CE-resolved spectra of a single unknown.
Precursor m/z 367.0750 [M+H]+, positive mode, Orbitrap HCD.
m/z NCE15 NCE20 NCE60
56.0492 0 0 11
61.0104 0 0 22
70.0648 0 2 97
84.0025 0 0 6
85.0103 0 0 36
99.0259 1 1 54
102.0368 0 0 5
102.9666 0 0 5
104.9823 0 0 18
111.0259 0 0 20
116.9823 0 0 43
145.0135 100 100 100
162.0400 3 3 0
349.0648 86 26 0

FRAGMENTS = 349.0648 C14H16F3N2OS2+, 116.9823 C4H5S2+, 111.0259 C6H7S+, 104.9823 C3H5S2+, 99.0259 C5H7S+, 85.0103 C4H5S+, 70.0648 C4H8N+, 61.0104 C2H5S+
FORMULA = C14H17F3N2O2S2
NAME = 1-[(6-Hydroxy-1,4-dithiepan-6-yl)methyl]-3-[4-(trifluoromethyl)phenyl]urea
SMILES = C1SCCSCC1(O)CNC(=O)Nc1ccc(C(F)(F)F)cc1
